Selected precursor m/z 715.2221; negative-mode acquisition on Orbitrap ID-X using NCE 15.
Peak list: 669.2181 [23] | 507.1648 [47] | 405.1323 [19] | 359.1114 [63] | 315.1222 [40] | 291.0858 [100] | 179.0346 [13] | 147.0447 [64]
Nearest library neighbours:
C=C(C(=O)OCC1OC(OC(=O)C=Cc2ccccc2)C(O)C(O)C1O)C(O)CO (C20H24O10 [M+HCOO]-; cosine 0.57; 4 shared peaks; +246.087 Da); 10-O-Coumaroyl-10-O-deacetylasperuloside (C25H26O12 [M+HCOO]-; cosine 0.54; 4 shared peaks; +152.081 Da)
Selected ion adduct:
[M+HCOO]-
Uncharged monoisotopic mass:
670.2262
Composition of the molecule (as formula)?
C34H38O14
Can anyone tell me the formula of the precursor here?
C35H39O16-
Which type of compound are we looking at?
Terpene glycosides
Molecular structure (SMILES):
COC(=O)C1=COC(OC2OC(CO)C(O)C(O)C2O)C(=CCOC(=O)C=Cc2ccccc2)C1CC(=O)OCCc1ccc(O)cc1
